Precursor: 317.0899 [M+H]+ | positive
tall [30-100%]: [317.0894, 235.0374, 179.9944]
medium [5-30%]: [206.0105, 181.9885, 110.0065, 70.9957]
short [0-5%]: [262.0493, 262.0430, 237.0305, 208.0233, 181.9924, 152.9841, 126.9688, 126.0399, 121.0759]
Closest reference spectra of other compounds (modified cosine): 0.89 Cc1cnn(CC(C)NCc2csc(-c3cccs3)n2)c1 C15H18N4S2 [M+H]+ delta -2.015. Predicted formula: C15H16N4S2. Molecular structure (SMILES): Cc1cnn(C2CN(Cc3csc(-c4cccs4)n3)C2)c1. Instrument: Bruker timsTOF Pro 2. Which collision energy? stepped 20/40/60 eV. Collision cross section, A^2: 174.8.
